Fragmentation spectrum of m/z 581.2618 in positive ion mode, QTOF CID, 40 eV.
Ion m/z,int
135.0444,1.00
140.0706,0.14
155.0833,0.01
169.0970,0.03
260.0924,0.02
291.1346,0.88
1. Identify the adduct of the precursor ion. [2M+H]+
2. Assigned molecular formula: C15H18N2O4
3. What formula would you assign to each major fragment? 291.1346 C15H19N2O4+, 169.0970 C8H13N2O2+, 140.0706 C7H10NO2+, 135.0444 C8H7O2+
4. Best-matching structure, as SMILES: CN1CCC(C(=O)NCc2cccc3c2OCO3)CC1=O
